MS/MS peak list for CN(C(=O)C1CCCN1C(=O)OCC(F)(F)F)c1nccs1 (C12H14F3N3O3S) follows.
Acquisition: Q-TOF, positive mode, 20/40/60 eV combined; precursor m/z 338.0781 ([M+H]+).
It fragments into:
strong (>30%): 196.0587
medium (5-30%): 83.0108 110.0217 338.0786 115.0331 153.0526
weak (<5%): 152.0689 238.0650
CCS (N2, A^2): 168.2
